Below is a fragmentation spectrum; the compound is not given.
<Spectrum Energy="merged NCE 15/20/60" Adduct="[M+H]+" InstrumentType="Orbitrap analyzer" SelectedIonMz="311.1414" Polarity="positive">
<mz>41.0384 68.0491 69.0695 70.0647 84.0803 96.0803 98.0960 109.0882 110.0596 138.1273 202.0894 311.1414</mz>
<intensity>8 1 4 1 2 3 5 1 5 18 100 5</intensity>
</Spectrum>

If [M+H]+ is correct, the neutral compound is 311.1414 - 1.0073 = 310.1341 Da.
Within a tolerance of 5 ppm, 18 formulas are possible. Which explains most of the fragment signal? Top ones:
C9H23N6O2PS +0.1 ppm, 100%
C15H22N2O3S -3.2 ppm, 100%
C15H19FN2O4 +4.0 ppm, 100%
C13H16F2N6O -4.0 ppm, 100%
Coverage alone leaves C15H22N2O3S and C15H19FN2O4 tied. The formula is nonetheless C15H22N2O3S (-3.2 ppm, RDBE 6).
Top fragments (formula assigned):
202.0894 C9H16NO2S+, loss of C6H7NO
138.1273 C9H16N+, loss of C6H7NO3S
110.0596 C6H8NO+, loss of C9H15NO2S
98.0960 C6H12N+, loss of C9H11NO3S
96.0803 C6H10N+, loss of C9H13NO3S
69.0695 C5H9+, loss of C10H14N2O3S
41.0384 C3H5+, loss of C12H18N2O3S
Candidate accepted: O=S(=O)(C1CC1)N1CCC(COc2ccncc2C)CC1, C15H22N2O3S.
